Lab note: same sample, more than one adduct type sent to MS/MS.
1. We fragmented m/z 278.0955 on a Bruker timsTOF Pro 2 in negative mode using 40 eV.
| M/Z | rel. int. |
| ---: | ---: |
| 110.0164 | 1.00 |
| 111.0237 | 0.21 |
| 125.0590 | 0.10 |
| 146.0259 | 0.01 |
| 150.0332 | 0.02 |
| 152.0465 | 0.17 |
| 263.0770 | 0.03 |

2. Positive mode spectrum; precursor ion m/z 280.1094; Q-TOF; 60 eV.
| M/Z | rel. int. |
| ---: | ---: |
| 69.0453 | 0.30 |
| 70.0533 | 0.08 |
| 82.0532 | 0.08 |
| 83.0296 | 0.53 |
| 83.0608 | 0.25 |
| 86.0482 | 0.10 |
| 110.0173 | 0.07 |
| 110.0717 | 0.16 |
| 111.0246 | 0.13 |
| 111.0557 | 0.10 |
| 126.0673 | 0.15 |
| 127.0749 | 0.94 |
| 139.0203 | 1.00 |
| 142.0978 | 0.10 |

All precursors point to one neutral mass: 279.1028 from 278.0955 as [M-H]-; 279.1021 from 280.1094 as [M+H]+.
formula	C13H14FN3O3
fragments	from the [M+H]+ precursor, 139.0203 C7H4FO2+, 111.0246 C6H4FO+, 110.0717 C5H8N3+, 83.0608 C4H7N2+, 83.0296 C5H4F+
smiles	COc1c(NC(=O)c2c(O)cccc2F)c(C)nn1C
